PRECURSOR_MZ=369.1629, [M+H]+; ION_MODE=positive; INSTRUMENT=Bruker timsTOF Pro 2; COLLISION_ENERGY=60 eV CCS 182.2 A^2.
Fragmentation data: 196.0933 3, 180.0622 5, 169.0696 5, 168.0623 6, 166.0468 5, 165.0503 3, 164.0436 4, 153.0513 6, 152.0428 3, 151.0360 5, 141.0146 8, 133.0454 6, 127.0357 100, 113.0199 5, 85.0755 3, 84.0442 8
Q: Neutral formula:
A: C18H22F2N2O4
Q: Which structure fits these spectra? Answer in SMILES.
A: COC(=O)CCN1CCC(NC2CCOC2c2ccc(F)c(F)c2)C1=O
